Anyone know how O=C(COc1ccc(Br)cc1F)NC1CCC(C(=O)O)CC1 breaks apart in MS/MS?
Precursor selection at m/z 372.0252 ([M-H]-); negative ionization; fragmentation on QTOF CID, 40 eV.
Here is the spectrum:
78.9196 79
169.9627 37
188.9368 999
225.9511 56
